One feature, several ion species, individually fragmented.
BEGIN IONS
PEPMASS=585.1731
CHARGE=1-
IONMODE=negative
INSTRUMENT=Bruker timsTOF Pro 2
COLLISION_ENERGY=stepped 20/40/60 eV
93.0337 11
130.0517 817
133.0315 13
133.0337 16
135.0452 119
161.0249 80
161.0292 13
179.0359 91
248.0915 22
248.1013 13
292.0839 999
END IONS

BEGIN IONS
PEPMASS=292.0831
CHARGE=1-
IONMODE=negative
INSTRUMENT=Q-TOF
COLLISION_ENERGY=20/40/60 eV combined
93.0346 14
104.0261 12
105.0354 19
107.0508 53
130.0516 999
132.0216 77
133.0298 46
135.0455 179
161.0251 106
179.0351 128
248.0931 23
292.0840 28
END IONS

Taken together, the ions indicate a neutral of 293.0902 from 585.1731 as [2M-H]-, 293.0904 from 292.0831 as [M-H]-.
FORMULA: C14H15NO6
FRAGMENTS: from the [2M-H]- precursor, 292.0839 C14H14NO6-, 161.0249 C9H5O3-, 135.0452 C8H7O2-, 130.0517 C5H8NO3-
SMILES: O=C(O)C1COCCN1C(=O)Cc1ccc2c(c1)OCO2
